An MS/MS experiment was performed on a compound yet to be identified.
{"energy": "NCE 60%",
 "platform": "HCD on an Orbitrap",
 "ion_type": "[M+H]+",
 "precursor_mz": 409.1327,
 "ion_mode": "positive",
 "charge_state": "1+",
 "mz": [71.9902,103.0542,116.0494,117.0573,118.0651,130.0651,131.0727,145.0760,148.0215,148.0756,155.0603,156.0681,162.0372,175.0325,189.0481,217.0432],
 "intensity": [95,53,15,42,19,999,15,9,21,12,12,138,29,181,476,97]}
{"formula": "C21H20N4O3S", "smiles": "c1(-c2ccc(OCC)c(OC)c2)noc(CSc2nccn2-c2ccccc2)n1"}
